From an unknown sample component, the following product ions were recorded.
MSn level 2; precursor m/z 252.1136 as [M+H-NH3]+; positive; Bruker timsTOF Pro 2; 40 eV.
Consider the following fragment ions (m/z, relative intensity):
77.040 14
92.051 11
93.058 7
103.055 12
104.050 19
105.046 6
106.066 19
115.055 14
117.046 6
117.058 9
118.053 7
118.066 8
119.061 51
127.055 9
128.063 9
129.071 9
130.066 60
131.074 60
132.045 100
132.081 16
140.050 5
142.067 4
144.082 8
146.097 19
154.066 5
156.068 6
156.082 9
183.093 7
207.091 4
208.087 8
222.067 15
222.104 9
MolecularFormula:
C15H16N4O
Proposed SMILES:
NCc1cccc(NC(=O)c2ccnc(C3CC3)n2)c1
